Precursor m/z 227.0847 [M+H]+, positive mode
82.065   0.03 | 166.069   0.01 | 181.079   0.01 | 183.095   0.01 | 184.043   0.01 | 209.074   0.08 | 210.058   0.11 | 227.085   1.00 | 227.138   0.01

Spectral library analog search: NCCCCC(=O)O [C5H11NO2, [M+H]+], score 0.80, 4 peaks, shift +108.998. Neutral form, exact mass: 226.0776. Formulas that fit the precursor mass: C10H14N2O2S (-0.8 ppm), C9H16ClFO3 (+1.0 ppm), C10H11F5 (-3.0 ppm), C18H10 (-3.7 ppm), C7H12F2N2O4 (+4.0 ppm); 8 CHNOPSFCl formulas within 5 ppm. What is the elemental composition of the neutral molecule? C10H14N2O2S. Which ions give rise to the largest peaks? 210.058 C10H12NO2S+, 209.074 C10H13N2OS+, 82.065 C5H8N+. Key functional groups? carboxylic acid, secondary amine, piperidine, thiazole. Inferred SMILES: O=C(O)c1csc(CC2CCNCC2)n1. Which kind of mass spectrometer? Orbitrap ID-X. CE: NCE 20%.
